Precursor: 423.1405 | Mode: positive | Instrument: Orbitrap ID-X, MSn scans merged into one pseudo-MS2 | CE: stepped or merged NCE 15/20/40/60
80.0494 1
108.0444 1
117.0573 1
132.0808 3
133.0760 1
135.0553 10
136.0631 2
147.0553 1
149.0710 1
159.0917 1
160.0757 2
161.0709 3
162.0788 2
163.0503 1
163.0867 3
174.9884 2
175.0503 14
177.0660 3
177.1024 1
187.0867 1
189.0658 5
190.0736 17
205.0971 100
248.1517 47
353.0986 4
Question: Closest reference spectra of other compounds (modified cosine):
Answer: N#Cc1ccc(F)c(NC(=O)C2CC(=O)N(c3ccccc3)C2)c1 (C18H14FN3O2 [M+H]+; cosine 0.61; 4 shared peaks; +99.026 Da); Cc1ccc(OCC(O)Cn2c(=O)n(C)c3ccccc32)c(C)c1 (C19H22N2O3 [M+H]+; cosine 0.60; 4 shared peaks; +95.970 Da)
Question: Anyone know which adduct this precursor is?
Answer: [M+H]+
Question: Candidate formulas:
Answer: C20H26N2O4S2 (-0.4 ppm), C15H27ClN6O2S2 (+1.6 ppm), C13H23F5N6S2 (-3.2 ppm), C25H23FO3S (-4.7 ppm); 112 CHNOPSFCl formulas within 5 ppm
Question: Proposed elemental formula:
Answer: C20H26N2O4S2
Question: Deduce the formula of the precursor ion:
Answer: C20H27N2O4S2+
Question: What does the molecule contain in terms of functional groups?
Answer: lactam, aniline nitrogen, sulfonamide, benzene ring, thiophene
Question: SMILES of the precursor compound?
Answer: CCCN1C(=O)C(C)(C)COc2ccc(NS(=O)(=O)c3ccc(CC)s3)cc21
